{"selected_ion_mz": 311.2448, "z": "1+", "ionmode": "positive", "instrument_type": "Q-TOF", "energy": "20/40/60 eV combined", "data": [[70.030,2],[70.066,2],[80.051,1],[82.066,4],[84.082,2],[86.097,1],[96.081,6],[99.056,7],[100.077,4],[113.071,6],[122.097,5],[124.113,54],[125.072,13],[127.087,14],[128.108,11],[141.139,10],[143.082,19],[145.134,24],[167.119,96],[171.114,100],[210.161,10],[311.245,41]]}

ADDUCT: [M+H]+
FORMULA: C16H30N4O2
SMILES: C=CCN1CCC(NC(=O)NCCN2CCCOCC2)CC1
